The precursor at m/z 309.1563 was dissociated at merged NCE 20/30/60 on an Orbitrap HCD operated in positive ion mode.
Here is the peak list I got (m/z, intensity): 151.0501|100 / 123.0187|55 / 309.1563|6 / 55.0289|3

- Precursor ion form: [M+H]+
- Peak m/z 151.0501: C7H7N2O2+
- Which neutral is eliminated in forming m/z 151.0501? C7H14N2O2
- Formula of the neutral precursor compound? C14H20N4O4
- Anyone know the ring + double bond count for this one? 7
- Structure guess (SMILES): CCOC(=O)N1CCN(C(=O)c2cnn3c2OCCC3)CC1
